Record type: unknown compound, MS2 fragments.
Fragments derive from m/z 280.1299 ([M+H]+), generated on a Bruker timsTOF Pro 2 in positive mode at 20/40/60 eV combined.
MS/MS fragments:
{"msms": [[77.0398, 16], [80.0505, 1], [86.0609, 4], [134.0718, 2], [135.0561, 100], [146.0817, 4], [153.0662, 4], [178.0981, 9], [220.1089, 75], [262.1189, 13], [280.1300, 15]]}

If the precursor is [M+H]+, then M = 280.1299 - 1.0073 = 279.1226 Da.
Formula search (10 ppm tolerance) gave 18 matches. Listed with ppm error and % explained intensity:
C10H18FN3O5 -1.5 ppm, 50%
C13H17N3O4 +2.6 ppm, 93%
C11H14FN7O -6.3 ppm, 91%
Fragment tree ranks C13H17N3O4 first (+2.6 ppm, RDBE 7).
Main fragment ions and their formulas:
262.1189 C13H16N3O3+, loss of water (H2O)
220.1089 C11H14N3O2+, loss of acetic acid (C2H4O2)
178.0981 C9H12N3O+, loss of C4H6O3
135.0561 C7H7N2O+, loss of C6H11NO3
86.0609 C4H8NO+, loss of C9H10N2O3
Fragment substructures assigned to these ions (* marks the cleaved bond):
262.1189 *C(=O)CC1COCCN1C(=O)c1cc(C2CC2)[nH]n1
220.1089 *C1COCCN1C(=O)c1cc(C2CC2)[nH]n1
178.0981 *CCN(*)C(=O)c1cc(C2CC2)[nH]n1
135.0561 *C(=O)c1cc(C2CC2)[nH]n1
Output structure O=C(O)CC1COCCN1C(=O)c1cc(C2CC2)[nH]n1, formula C13H17N3O4.
Isomers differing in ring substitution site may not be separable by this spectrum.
